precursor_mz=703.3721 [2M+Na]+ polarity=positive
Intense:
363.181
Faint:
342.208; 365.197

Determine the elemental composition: C19H24N4O2
Instrument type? Bruker timsTOF Pro 2
Energy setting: 20 eV
CCS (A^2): 268.4
